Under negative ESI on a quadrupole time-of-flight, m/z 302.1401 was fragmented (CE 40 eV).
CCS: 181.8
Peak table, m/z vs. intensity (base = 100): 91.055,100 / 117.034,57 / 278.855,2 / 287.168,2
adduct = [M-H]-
formula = C17H21NO4
smiles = O=C(O)c1cccc(CC(=O)N(CC2CCOC2)C2CC2)c1
name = 3-({cyclopropyl[(oxolan-3-yl)methyl]carbamoyl}methyl)benzoic acid
